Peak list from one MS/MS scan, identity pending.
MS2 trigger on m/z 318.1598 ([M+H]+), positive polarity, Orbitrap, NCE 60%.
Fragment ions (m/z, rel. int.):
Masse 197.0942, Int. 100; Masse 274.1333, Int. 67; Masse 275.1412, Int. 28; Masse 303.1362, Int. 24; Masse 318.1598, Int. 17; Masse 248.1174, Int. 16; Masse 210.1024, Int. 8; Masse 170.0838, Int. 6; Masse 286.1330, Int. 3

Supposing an [M+H]+ ion, M works out to 318.1598 - 1.0073 = 317.1525 Da.
For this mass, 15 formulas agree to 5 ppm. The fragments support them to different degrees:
C10H17F2N9O +0.3 ppm, 100%
C12H20F5N3O -0.4 ppm, 98%
C20H19N3O -0.9 ppm, 100%
C13H16FN9 +4.0 ppm, 89%
Result: C20H19N3O (-0.9 ppm, RDBE 13). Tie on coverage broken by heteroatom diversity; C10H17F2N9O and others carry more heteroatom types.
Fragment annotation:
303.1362 C19H17N3O+, loss of a methyl radical (CH3)
274.1333 C18H16N3+, loss of C2H4O
210.1024 C13H12N3+, loss of C7H8O
197.0942 C12H11N3+, loss of C8H9O
170.0838 C11H10N2+, loss of C9H10NO
Candidate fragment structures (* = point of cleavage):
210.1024 *N1C(C)=Nc2ccc(C)c3nc(C)cc1c23
Best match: COc1ccc(N2C(C)=Nc3ccc(C)c4nc(C)cc2c34)cc1 [C20H19N3O]
